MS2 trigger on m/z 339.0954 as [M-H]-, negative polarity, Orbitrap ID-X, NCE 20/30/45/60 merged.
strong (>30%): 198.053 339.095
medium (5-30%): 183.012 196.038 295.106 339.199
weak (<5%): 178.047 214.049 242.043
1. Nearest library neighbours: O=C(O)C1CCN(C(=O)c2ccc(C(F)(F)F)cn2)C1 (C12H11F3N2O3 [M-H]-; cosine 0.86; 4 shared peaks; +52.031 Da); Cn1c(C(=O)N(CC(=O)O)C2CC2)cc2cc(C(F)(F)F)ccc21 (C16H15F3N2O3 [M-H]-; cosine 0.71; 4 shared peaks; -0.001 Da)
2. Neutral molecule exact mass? 340.1035
3. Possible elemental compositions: C16H15F3N2O3 (-2.4 ppm), C10H20ClF3N2O5 (+4.1 ppm), C22H13FN2O (+4.4 ppm); 45 CHNOPSFCl formulas within 5 ppm
4. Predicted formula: C16H15F3N2O3
5. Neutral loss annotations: CO2 (carbon dioxide) to 295.106
6. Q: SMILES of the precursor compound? Cn1c(C(=O)N2CCC(C(=O)O)C2)cc2cc(C(F)(F)F)ccc21
